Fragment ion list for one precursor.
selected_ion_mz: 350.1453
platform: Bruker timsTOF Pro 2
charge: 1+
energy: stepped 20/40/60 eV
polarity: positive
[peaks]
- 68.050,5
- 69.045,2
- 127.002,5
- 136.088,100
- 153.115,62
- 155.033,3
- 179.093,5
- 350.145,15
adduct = [M+H]+
neutral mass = 349.1373
precursor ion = C16H21FN5OS+
fragments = 179.093 C8H11N4O+, 127.002 C6H4FS+, 68.050 C4H6N+
formula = C16H20FN5OS
rdbe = 9
groups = urea, thioether, benzene ring, aryl fluoride
name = 1-{2-[(2-fluorophenyl)sulfanyl]ethyl}-3-{2-methyl-5H,6H,7H,8H-[1,2,4]triazolo[1,5-a]pyridin-8-yl}urea
smiles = n1c(C)nc2n1CCCC2NC(=O)NCCSc1ccccc1F
